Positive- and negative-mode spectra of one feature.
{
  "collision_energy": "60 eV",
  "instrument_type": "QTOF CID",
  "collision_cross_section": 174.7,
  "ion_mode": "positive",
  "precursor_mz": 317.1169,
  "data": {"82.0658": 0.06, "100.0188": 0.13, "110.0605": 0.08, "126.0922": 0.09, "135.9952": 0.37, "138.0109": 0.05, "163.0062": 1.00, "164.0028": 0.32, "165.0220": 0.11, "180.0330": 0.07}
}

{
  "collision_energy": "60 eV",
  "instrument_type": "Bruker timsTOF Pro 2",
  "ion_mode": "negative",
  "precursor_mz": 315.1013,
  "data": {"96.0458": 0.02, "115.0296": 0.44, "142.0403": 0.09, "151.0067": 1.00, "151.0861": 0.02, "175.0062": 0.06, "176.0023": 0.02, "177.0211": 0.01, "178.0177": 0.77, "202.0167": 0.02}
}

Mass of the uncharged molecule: 316.1096 from 317.1169 as [M+H]+, 316.1086 from 315.1013 as [M-H]-.
formula: C16H17ClN4O
fragments: from the [M-H]- precursor, 178.0177 C8H5ClN3-, 175.0062 C9H4ClN2-, 142.0403 C8H4N3-
smiles: C(C)c1noc(CC)c1CNc1cnc2cc(Cl)ccc2n1
